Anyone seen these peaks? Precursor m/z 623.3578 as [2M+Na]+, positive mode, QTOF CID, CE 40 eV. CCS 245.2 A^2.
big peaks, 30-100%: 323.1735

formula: C18H24N2O2
rdbe: 8
